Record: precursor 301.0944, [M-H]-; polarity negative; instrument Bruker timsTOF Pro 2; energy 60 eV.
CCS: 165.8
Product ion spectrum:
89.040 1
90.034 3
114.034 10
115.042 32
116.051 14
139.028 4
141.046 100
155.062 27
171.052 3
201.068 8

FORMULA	C14H14N4O4
GROUPS	carboxylic acid, amide, benzene ring, morpholine
SMILES	O=C(O)C1CN(C(=O)c2cccc(-n3ccnn3)c2)CCO1
